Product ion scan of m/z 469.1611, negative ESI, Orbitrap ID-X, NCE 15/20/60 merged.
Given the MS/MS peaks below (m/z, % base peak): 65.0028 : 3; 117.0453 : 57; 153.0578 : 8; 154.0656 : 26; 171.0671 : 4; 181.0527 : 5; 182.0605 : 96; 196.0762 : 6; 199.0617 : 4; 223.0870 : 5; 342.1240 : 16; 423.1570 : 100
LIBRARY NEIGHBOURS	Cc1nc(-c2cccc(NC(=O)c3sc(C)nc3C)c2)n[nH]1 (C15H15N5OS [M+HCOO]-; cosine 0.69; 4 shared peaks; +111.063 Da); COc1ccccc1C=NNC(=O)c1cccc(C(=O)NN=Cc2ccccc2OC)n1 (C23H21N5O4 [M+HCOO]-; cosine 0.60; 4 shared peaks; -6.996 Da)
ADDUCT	[M+HCOO]-
NEUTRAL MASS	424.1648
FORMULA	C24H20N6O2
FRAGMENTS	423.1570 C24H19N6O2-, 223.0870 C14H11N2O-, 199.0617 C10H7N4O-, 171.0671 C9H7N4-, 117.0453 C7H5N2-
SMILES	c1(C)ccc(-c2cc(C(=O)NCc3nncn3-c3ccccc3)c3c(C)noc3n2)cc1
